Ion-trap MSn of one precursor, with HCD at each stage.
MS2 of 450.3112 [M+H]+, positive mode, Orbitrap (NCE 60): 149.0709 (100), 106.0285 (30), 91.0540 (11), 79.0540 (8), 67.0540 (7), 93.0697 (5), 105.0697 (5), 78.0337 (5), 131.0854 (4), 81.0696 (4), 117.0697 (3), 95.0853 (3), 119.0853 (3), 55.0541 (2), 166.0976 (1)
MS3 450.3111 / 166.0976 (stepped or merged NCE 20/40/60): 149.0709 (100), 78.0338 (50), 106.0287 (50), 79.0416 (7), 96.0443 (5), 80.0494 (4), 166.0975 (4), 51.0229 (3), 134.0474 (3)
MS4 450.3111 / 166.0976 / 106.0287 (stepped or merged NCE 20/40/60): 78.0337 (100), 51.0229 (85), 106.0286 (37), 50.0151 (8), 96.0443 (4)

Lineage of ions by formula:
C28H40N3O2+, minus C20H28O gives C8H12N3O+, minus C2H8N2 gives C6H4NO+
{"formula": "C28H39N3O2", "smiles": "CCC=CCC=CCC=CCC=CCC=CCCCC(=O)NCCNC(=O)c1cccnc1", "name": "Nicodicosapent"}
